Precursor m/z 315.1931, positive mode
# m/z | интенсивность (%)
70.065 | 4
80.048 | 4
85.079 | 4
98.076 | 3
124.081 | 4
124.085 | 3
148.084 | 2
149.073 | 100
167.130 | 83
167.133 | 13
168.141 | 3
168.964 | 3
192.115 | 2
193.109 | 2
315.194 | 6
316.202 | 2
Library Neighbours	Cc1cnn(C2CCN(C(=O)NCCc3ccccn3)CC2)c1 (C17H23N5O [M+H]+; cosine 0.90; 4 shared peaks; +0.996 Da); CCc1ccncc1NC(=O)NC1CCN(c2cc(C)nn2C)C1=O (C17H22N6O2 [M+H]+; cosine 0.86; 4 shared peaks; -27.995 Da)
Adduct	[M+H]+
Candidate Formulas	C16H22N6O (+1.0 ppm), C16H30N2S2 (+2.5 ppm), C13H23FN6O2 (-2.6 ppm), C20H26O3 (-7.5 ppm); 23 CHNOPSFCl formulas within 10 ppm
Formula	C16H22N6O
Fragments	167.130 C8H15N4+, 149.073 C8H9N2O+, 85.079 C4H9N2+, 70.065 C4H8N+
Smiles	Cn1ccnc1N1CCN(C(=O)c2[nH]nc3c2CCCC3)CC1
Instrument	Bruker timsTOF Pro 2
Collision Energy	40 eV
Ccs	174.2
